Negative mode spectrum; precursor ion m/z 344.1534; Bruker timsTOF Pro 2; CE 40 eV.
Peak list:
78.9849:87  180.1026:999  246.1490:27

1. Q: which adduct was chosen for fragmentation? [M-H]-
2. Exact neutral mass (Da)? 345.1610
3. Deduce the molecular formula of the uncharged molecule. C16H27NO5S
4. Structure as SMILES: CS(=O)(=O)CC1CCCN1C(=O)CC1(C(=O)O)CCCCCC1
